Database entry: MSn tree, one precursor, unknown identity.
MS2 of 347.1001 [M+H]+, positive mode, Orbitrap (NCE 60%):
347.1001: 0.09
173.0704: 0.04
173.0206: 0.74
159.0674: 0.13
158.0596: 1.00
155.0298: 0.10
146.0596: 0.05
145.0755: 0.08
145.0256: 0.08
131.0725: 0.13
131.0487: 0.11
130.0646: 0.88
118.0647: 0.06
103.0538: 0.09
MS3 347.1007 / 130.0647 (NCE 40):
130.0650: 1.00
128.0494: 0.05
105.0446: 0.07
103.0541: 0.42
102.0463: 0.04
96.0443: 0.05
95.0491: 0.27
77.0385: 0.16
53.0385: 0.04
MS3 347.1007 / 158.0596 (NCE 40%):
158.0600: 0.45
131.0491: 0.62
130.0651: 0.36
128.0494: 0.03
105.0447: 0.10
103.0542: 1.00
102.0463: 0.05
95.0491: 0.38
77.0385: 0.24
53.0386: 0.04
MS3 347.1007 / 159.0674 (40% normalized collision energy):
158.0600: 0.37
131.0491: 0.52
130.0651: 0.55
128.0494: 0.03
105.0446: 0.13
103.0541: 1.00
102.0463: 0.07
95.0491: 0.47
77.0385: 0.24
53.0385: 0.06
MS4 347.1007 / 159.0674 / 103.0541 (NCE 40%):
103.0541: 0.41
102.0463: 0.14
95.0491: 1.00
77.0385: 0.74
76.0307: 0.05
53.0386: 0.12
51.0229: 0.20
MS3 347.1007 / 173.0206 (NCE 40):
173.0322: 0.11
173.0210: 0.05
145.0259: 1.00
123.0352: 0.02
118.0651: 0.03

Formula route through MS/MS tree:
C18H14F3N2O2+, minus C9H6F3NO2 gives C9H8N+
C18H14F3N2O2+, minus C8H6F3NO gives C10H8NO+
C18H14F3N2O2+, minus C8H5F3NO gives C10H9NO+
C18H14F3N2O2+, minus C10H10N2O gives C8H4F3O+
Which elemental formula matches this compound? C18H13F3N2O2
Deduced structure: C(F)(F)(F)c1cccc(C(=O)NCc2ccc(-c3ccco3)nc2)c1
